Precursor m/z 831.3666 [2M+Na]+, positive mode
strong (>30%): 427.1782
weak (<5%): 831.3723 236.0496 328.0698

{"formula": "C20H28N4O3S", "smiles": "n12cc(S(=O)(=O)NCc3ccc(OC4CCN(C)CC4)cc3)nc1CCCC2", "instrument": "Bruker timsTOF Pro 2", "collision_energy": "stepped 20/40/60 eV", "ccs": "286.7"}
